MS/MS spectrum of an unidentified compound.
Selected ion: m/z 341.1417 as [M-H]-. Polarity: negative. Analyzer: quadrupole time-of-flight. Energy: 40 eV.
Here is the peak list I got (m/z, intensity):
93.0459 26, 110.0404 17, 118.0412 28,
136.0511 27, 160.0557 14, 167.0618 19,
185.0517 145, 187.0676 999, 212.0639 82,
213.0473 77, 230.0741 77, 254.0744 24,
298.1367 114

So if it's [M-H]-, the molecule itself is 341.1417 + 1.0073 = 342.1490 Da.
Formula: C18H19FN4O2, -0.7 ppm, RDBE 11 (one of 52 candidates at 10 ppm).
Sub-formulas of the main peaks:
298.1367 C17H17FN3O-, loss of isocyanic acid (CHNO)
230.0741 C12H9FN3O-, loss of C6H9NO
212.0639 C12H7FN3-, loss of C6H11NO2
187.0676 C11H8FN2-, loss of C7H10N2O2
185.0517 C11H6FN2-, loss of C7H12N2O2
Here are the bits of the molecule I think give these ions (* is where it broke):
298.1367 *C1CCN(C(=O)c2cccnc2Nc2cccc(F)c2)CC1
230.0741 *N(*)C(=O)c1cccnc1Nc1cccc(F)c1
187.0676 *c1cccnc1Nc1cccc(F)c1
185.0517 *c1cccnc1Nc1cccc(F)c1
All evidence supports C18H19FN4O2 with the connectivity NC(=O)C1CCN(C(=O)c2cccnc2Nc2cccc(F)c2)CC1.
